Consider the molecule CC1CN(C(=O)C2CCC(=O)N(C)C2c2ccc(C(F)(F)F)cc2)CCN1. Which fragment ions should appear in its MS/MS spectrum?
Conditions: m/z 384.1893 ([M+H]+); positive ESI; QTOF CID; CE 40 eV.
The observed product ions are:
188.069 <100> "C9H9F3N+"; 127.087 <14> "C6H11N2O+"; 169.135 <13> "C9H17N2O+"; 197.129 <9> "C10H17N2O2+"; 185.058 <7> "C10H8F3+"; 99.092 <6> "C5H11N2+"; 257.127 <6> "C13H16F3N2+"
